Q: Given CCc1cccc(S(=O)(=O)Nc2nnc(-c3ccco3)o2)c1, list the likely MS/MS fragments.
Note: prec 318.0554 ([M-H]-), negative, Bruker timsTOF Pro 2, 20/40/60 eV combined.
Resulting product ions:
318.055 : 94; 209.039 : 73; 194.015 : 8; 169.033 : 100; 149.023 : 31; 105.071 : 8; 103.968 : 4; 79.018 : 4
CCS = 174.3
